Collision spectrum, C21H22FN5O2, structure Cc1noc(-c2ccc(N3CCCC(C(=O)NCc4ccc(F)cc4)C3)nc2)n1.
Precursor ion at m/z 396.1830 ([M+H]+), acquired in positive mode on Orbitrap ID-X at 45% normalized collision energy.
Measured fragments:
pic 243.1231 / 100, pic 247.0552 / 41, pic 109.0438 / 41, pic 271.1182 / 32, pic 215.0813 / 23, pic 189.0760 / 13, pic 275.0616 / 11, pic 70.0643 / 10
